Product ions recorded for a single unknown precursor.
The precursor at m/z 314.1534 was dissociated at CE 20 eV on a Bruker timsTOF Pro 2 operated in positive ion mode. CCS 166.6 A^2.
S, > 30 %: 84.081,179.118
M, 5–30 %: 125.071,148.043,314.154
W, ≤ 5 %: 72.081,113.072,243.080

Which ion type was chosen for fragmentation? [M+H]+
Which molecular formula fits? C14H23N3O3S
Predicted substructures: amide, nitrile, sulfonamide, piperidine, pyrrolidine
Suggested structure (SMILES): N#CCCCC(=O)N1CCC(S(=O)(=O)N2CCCC2)CC1
